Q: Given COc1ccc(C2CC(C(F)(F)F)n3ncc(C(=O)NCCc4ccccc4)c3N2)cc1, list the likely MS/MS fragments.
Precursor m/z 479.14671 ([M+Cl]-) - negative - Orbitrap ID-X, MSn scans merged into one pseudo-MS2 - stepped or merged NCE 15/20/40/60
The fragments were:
68.99570; 9 / 118.02993; 68 / 135.03128; 39 / 184.05156; 50 / 185.05933; 13
200.08285; 15 / 212.08298; 10 / 227.05728; 21 / 241.06534; 16 / 243.08843; 59
284.07138; 12 / 319.10083; 43 / 331.11978; 66 / 339.10706; 29 / 347.15097; 100
423.16278; 10 / 443.16995; 54
